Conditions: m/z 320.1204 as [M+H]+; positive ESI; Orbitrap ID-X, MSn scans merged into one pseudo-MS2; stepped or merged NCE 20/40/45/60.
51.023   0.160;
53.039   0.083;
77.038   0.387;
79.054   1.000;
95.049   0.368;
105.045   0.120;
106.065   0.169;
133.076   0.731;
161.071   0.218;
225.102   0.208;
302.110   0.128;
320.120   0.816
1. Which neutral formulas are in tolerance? C16H15F2N3O2 (-0.3 ppm), C21H18ClN (+1.1 ppm), C13H16F3N3O3 (-3.9 ppm), C12H24Cl2FNO3 (+4.4 ppm); 27 CHNOPSFCl formulas within 5 ppm
2. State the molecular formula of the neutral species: C16H15F2N3O2
3. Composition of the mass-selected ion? C16H16F2N3O2+
4. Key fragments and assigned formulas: 133.076 C8H9N2+, 79.054 C6H7+, 77.038 C6H5+
5. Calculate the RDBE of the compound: 10
6. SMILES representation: O=C(Nc1cccc(OC(F)F)c1)c1ncnc2c1CCCC2
